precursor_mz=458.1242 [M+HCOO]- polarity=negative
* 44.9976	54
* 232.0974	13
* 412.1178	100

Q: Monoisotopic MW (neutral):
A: 413.1255
Q: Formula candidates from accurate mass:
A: C20H20ClN5O3 (+1.3 ppm), C19H25Cl2N3O3 (-3.1 ppm), C22H20FNO6 (-3.6 ppm); 88 CHNOPSFCl formulas within 5 ppm
Q: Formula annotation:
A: C20H20ClN5O3
Q: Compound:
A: N-[(2H-1,3-BENZODIOXOL-5-YL)METHYL]-1-{8-CHLORO-[1,2,4]TRIAZOLO[4,3-A]PYRIDIN-3-YL}PIPERIDINE-3-CARBOXAMIDE
Q: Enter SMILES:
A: O=C(NCc1ccc2c(c1)OCO2)C1CCCN(c2nnc3c(Cl)cccn23)C1
Q: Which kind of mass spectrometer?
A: Orbitrap ID-X
Q: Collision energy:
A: NCE 20%
